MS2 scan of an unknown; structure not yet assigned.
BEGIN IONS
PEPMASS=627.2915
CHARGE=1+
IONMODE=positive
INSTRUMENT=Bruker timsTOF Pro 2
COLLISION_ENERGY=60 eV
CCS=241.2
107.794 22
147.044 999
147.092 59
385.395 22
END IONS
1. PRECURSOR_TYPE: [2M+H]+
2. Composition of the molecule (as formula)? C17H19N3O3
3. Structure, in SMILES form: O=C(NC1CCCC1Oc1cn[nH]c1)c1ccc2c(c1)COC2
